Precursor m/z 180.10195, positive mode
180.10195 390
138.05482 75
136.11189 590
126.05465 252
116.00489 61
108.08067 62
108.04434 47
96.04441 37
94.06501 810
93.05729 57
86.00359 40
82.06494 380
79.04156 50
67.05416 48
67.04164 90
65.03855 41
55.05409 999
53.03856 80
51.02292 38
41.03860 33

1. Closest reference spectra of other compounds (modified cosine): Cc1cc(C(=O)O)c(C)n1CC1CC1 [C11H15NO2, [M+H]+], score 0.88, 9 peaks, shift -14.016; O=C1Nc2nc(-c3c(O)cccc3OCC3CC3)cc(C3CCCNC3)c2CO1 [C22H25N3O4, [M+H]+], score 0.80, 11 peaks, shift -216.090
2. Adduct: [M+H]+
3. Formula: C10H13NO2
4. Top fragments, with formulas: 136.11189 C9H14N+; 126.05465 C6H8NO2+; 94.06501 C6H8N+; 82.06494 C5H8N+; 55.05409 C4H7+
5. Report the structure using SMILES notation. Cc1c(C(=O)O)ccn1CC1CC1
6. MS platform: Orbitrap ID-X, MSn scans merged into one pseudo-MS2
7. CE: NCE 20/30/40/60 merged
